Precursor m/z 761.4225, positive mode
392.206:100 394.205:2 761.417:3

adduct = [2M+Na]+
neutral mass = 369.2165
formula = C20H27N5O2
fragments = 392.206 C20H27N5NaO2+
instrument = Bruker timsTOF Pro 2
collision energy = 20 eV
ccs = 287.8
